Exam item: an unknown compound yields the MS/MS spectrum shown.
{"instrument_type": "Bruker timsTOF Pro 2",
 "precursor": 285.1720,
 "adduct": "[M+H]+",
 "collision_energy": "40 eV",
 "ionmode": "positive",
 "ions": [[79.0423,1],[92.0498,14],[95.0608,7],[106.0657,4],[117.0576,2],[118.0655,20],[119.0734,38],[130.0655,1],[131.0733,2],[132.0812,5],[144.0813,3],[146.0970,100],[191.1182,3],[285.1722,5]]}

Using [M+H]+, the arithmetic 285.1720 - 1.0073 gives 284.1647 Da for M.
10 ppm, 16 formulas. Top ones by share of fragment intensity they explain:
C13H21FN4O2 -0.5 ppm, 98%
C14H25N2O2P -2.3 ppm, 98%
C16H20N4O +3.6 ppm, 100%
C13H24N4OS -8.3 ppm, 98%
C9H17FN10 +9.0 ppm, 98%
Candidates C16H20N4O and C9H17FN10 explain the spectrum equally; C16H20N4O is correct (+3.6 ppm, RDBE 9).
Major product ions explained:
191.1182 C11H15N2O+, loss of C5H6N2
146.0970 C10H12N+, loss of C6H9N3O
144.0813 C10H10N+, loss of C6H11N3O
132.0812 C9H10N+, loss of C7H11N3O
119.0734 C8H9N+, loss of C8H12N3O
118.0655 C8H8N+, loss of C8H13N3O
106.0657 C7H8N+, loss of C9H13N3O
95.0608 C5H7N2+, loss of C11H14N2O
92.0498 C6H6N+, loss of C10H15N3O
Compound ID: N-[2-(1H-pyrazol-4-yl)ethyl]-1-(pyridin-3-yl)cyclopentane-1-carboxamide; molecular formula C16H20N4O; SMILES O=C(NCCc1cn[nH]c1)C1(c2cccnc2)CCCC1
